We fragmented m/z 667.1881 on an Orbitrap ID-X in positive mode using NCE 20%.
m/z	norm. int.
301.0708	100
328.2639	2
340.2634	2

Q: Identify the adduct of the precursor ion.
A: [M+H]+
Q: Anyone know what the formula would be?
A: C30H34O17
Q: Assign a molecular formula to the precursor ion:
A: C30H35O17+
Q: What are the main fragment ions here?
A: 301.0708 C16H13O6+
Q: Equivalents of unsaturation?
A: 14
Q: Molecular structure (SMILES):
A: COc1ccc(-c2cc(=O)c3c(O)cc(OC4OC(CO)C(O)C(O)C4OC4OC(COC(C)=O)C(O)C(O)C4O)c(O)c3o2)cc1
Q: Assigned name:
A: 7-[2-O-(6-O-Acetyl-beta-D-allopyranosyl)-beta-D-glucopyranosyloxy]-5,8-dihydroxy-4'-methoxyflavone
Q: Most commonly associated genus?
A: Sideritis
